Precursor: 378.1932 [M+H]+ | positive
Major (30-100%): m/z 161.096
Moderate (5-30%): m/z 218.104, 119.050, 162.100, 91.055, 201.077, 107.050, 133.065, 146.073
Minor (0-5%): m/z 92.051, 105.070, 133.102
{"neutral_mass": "377.1852", "candidate_formulas": "C21H23N5O2 (+2.0 ppm), C12H26F3N5O5 (-7.1 ppm), C18H24F5N3 (-8.3 ppm); 60 CHNOPSFCl formulas within 10 ppm", "formula": "C21H23N5O2", "precursor_ion": "C21H24N5O2+", "fragments": "218.104 C10H12N5O+, 201.077 C10H9N4O+, 161.096 C11H13O+, 119.050 C8H7O+, 91.055 C7H7+", "diagnostic_ions": "91.055 = benzyl/tropylium", "smiles": "CC1(C)CC(NC(=O)Nc2ccn(Cc3ccncc3)n2)c2ccccc2O1", "instrument": "Bruker timsTOF Pro 2", "collision_energy": "20/40/60 eV combined", "ccs": "185.7"}
